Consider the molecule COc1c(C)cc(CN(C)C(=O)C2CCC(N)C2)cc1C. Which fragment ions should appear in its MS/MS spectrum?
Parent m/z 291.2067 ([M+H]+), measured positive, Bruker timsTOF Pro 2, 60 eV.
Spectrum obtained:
mz,intensity,formula
77.039,21,C6H5+
79.055,26,C6H7+
91.055,76,C7H7+
103.055,22,C8H7+
105.070,81,C8H9+
106.078,42,C8H10+
134.073,53,C9H10O+
149.097,100,C10H13O+
